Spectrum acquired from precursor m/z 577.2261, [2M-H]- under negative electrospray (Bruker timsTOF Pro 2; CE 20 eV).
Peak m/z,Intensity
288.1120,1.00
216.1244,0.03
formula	C13H15N5O3
